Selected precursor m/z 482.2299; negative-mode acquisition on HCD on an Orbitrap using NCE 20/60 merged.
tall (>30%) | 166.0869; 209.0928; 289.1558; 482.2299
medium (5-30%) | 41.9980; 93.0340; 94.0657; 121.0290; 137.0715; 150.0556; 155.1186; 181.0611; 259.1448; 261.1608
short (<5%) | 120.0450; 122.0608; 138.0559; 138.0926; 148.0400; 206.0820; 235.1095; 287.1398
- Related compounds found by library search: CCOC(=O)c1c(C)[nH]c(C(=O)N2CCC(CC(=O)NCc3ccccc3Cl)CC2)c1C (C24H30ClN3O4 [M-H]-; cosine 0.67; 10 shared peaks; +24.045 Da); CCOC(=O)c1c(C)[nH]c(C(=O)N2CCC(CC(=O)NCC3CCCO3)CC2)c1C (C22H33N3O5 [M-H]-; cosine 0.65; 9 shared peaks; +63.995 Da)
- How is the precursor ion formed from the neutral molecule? [M-H]-
- Formula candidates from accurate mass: C26H39ClFNO2S (-0.5 ppm), C26H33N3O6 (+0.5 ppm), C15H37F3N7O3PS (+0.7 ppm), C20H34FN9S2 (+1.9 ppm), C21H34ClN7O4 (+2.3 ppm); 83 CHNOPSFCl formulas within 5 ppm
- Which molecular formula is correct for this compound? C26H33N3O6
- Molecular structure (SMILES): CCOC(=O)c1c(C)[nH]c(C(=O)N2CCC(C(C)C(=O)NCc3ccc4c(c3)OCO4)CC2)c1C
